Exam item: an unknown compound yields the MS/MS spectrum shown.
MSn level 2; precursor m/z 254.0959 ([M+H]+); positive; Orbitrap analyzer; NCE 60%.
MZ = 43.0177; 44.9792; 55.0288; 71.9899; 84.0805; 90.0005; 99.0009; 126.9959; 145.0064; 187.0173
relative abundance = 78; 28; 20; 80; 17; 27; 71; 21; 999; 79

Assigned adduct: [M+H]+. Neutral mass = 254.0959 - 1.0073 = 253.0886 Da.
9 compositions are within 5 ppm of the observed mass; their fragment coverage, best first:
C11H15N3O2S +0.5 ppm, 94%
C8H16FN3O3S -4.0 ppm, 93%
C10H17ClFNO3 +2.1 ppm, 83%
C9H17FNO4P +2.8 ppm, 83%
C11H12F5N -1.4 ppm, 72%
Record: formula C11H15N3O2S; mass accuracy +0.5 ppm; RDBE 6; chosen by fragment support.
Assign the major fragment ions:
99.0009 C3H3N2S+, loss of C8H13NO2
43.0177 C2H3O+, loss of C9H13N3OS
Likely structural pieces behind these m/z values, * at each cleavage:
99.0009 *Nc1nc(*)cs1
The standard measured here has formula C11H15N3O2S and structure C(=O)(c1csc(NC(C)=O)n1)N1CCCCC1.
